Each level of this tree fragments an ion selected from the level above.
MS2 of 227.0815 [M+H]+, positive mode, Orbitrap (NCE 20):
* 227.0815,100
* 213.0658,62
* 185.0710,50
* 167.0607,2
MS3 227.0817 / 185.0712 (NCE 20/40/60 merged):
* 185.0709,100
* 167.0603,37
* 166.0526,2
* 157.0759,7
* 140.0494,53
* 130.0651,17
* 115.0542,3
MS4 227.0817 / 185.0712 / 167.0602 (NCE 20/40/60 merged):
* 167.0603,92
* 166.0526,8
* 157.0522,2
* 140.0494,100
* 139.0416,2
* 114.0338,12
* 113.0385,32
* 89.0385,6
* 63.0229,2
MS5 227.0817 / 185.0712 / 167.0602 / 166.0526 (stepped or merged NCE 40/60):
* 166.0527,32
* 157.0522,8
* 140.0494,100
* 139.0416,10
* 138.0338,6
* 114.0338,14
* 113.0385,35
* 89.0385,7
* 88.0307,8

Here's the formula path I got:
C13H11N2O2+, minus C2H2O gives C11H9N2O+, minus H2O gives C11H7N2+, minus H gives C11H6N2+
formula	C13H10N2O2
np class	Alkaloids / Tryptophan alkaloids
name	Methyl 9H-pyrido(3,4-b)indole-1-carboxylate
smiles	COC(=O)c1nccc2c1[nH]c1ccccc12
reported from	Picrasma quassioides, Eurycoma longifolia and 3 more
